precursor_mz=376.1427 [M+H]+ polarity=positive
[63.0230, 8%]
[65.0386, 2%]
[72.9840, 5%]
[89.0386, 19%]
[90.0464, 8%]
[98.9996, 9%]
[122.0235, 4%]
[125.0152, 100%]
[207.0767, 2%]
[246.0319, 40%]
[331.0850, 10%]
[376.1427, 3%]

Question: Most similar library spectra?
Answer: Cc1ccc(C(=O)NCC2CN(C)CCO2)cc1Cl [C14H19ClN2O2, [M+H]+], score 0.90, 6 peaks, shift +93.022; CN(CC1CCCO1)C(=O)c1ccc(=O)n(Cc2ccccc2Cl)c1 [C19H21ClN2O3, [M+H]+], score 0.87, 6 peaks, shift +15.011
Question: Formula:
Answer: C19H22ClN3O3
Question: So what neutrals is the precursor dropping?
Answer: C2H7N (dimethylamine or ethylamine) to 331.0850
Question: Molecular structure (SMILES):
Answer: CCN(CC(=O)N(C)C)C(=O)c1ccc(=O)n(Cc2ccccc2Cl)c1
Question: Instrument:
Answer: Orbitrap ID-X, MSn scans merged into one pseudo-MS2
Question: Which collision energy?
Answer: stepped or merged NCE 20/30/40/60
